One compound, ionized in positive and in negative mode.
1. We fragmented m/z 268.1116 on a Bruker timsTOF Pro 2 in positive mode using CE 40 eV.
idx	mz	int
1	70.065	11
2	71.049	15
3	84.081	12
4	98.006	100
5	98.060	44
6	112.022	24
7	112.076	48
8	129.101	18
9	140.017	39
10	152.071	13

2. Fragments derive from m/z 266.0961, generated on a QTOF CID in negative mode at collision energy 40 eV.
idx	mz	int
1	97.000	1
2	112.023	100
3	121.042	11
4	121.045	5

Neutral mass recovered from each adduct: 267.1043 from 268.1116 as [M+H]+, 267.1034 from 266.0961 as [M-H]-.
Formula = C12H17N3O2S
Fragments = from the [M-H]- precursor, 121.042 C6H5N2O-, 112.023 C5H6NS-
Smiles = C1CC(NC(=O)CCc2cncs2)CN(C)C1=O
